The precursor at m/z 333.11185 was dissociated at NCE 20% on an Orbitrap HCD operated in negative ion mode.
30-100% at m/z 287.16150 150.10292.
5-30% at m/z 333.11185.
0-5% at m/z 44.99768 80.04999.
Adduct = [M-H]-
Candidate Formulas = C16H19ClN4O2 (-1.6 ppm), C11H19ClF4N4O (+2.3 ppm), C15H23ClO6 (+2.4 ppm), C9H16ClFN10O (+3.0 ppm), C11H22ClF3N4S (-4.4 ppm); 41 CHNOPSFCl formulas within 5 ppm
Formula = C16H19ClN4O2
